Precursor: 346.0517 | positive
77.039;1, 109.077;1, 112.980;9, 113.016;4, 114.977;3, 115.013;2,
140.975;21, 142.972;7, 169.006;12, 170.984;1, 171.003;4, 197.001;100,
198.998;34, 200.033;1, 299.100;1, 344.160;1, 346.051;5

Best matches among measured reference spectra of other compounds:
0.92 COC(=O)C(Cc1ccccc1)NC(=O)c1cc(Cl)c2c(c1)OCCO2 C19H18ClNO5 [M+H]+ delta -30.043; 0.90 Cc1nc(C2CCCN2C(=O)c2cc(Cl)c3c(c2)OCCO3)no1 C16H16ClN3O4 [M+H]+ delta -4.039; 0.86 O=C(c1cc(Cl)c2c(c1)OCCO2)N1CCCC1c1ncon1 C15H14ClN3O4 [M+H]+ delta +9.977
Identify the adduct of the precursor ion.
[M+H]+
Give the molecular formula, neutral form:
C14H16ClNO5S
Can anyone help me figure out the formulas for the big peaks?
197.001 C9H6ClO3+; 169.006 C8H6ClO2+; 140.975 C6H2ClO2+
From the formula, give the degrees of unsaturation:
7
Anyone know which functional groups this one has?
amide, sulfone, benzene ring, aryl chloride
Tentative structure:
O=S1(=O)CCC(CNC(=O)c2cc(Cl)c3c(c2)OCCO3)C1
Compound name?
8-chloro-N-[(1,1-dioxo-1lambda6-thiolan-3-yl)methyl]-2,3-dihydro-1,4-benzodioxine-6-carboxamide
Which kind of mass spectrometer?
Bruker timsTOF Pro 2
Collision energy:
stepped 20/40/60 eV
Collision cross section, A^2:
178.5
